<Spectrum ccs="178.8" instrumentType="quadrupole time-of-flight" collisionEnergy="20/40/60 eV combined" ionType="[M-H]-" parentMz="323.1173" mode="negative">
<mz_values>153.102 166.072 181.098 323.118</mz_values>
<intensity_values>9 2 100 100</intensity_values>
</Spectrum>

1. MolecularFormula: C16H21ClN2O3
2. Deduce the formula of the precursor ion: C16H20ClN2O3-
3. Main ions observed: 181.098 C9H13N2O2-, 153.102 C8H13N2O-
4. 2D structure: C1CCCC1NC(=O)C(C)NC(=O)c1ccc(Cl)cc1OC
